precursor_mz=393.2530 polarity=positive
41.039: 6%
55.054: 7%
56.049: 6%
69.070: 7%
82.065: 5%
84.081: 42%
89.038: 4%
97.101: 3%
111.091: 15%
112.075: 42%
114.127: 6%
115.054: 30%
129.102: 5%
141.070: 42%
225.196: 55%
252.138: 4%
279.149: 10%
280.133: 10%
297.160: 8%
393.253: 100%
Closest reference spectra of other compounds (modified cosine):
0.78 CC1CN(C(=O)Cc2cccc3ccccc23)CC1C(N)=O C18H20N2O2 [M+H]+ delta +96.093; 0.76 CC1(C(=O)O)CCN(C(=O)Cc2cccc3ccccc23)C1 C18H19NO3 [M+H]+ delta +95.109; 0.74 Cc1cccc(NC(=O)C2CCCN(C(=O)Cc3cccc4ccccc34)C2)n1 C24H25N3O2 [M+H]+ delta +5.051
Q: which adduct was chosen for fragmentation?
[M+H]+
Give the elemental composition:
C25H32N2O2
Can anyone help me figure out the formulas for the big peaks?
225.196 C13H25N2O+, 112.075 C6H10NO+, 84.081 C5H10N+
Groups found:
amide, benzene ring, piperidine
Annotated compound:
N-CYCLOHEPTYL-1-[2-(NAPHTHALEN-1-YL)ACETYL]PIPERIDINE-3-CARBOXAMIDE
Write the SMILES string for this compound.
O=C(NC1CCCCCC1)C1CCCN(C(=O)Cc2cccc3ccccc23)C1
Which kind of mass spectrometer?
Orbitrap ID-X, MSn scans merged into one pseudo-MS2
Collision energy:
NCE 20/40/45/60 merged
